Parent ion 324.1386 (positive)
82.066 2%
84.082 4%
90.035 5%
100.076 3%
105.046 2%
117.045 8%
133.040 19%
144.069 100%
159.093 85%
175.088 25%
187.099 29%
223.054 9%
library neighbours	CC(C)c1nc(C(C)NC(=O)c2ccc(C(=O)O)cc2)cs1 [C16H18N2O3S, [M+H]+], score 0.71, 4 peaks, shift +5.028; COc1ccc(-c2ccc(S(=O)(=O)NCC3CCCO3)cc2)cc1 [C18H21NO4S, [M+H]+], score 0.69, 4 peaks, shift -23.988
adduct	[M+H]+
candidate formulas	C13H26NO4PS (-2.1 ppm), C15H21N3O3S (+3.0 ppm), C12H20ClF2N5O (-3.5 ppm); 42 CHNOPSFCl formulas within 10 ppm
formula	C15H21N3O3S
fragments	223.054 C10H11N2O2S+; 159.093 C10H11N2+; 144.069 C9H8N2+; 117.045 C7H5N2+; 84.082 C5H10N+
groups	alcohol; sulfonamide; benzene ring; piperidine; pyrazole
smiles	CC(C)n1ncc2cc(S(=O)(=O)N3CCC(O)CC3)ccc21
instrument	Bruker timsTOF Pro 2
collision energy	40 eV
